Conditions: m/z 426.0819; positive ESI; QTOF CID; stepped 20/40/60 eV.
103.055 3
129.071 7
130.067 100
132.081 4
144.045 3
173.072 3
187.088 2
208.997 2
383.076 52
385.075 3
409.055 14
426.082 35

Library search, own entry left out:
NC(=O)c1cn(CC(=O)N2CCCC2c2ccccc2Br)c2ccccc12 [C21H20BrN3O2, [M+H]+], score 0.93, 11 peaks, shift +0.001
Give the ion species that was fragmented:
[M+H]+
What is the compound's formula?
C21H20BrN3O2
Give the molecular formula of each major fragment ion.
409.055 C21H18BrN2O2+, 383.076 C20H20BrN2O+, 132.081 C9H10N+, 130.067 C9H8N+, 129.071 C10H9+
Structure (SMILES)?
NC(=O)c1cn(CC(=O)N2CCCC2c2cccc(Br)c2)c2ccccc12
